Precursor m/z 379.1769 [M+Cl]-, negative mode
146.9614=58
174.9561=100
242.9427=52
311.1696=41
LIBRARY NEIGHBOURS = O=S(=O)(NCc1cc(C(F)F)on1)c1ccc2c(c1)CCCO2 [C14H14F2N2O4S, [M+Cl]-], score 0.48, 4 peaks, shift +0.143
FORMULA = C16H24N8O
INSTRUMENT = Orbitrap ID-X
COLLISION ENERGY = merged NCE 15/20/60
